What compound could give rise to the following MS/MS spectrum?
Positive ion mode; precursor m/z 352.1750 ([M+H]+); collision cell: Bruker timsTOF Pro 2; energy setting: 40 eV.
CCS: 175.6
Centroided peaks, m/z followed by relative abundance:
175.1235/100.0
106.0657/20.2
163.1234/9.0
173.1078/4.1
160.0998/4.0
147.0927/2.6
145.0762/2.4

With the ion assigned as [M+H]+, the free molecule has mass 352.1750 - 1.0073 = 351.1677.
We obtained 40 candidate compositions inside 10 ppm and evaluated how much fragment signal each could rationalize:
C17H20F3N5 +1.8 ppm, 100%
C14H22ClN9 -2.7 ppm, 100%
C19H21N5O2 -5.1 ppm, 100%
C14H21N7O4 +6.3 ppm, 100%
C16H22FN5O3 -8.4 ppm, 100%
Fragment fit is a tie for C17H20F3N5 and C14H22ClN9. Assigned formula C17H20F3N5 (+1.8 ppm, RDBE 9).
Working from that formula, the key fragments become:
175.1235 C11H15N2+, loss of C6H6F3N3
173.1078 C11H13N2+, loss of C6H8F3N3
163.1234 C10H15N2+, loss of C7H6F3N3
106.0657 C7H8N+, loss of C10H13F3N4
Rough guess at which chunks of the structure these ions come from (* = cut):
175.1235 *Cc1ccc(C)nc1N1CCCC1
173.1078 *Cc1ccc(C)nc1N1CCCC1
163.1234 *c1ccc(C)nc1N1CCCC1
106.0657 *Cc1ccc(C)nc1*
Structure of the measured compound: 4-methyl-N-{[6-methyl-2-(pyrrolidin-1-yl)pyridin-3-yl]methyl}-6-(trifluoromethyl)pyrimidin-2-amine, C17H20F3N5, Cc1cc(C(F)(F)F)nc(NCc2ccc(C)nc2N2CCCC2)n1.
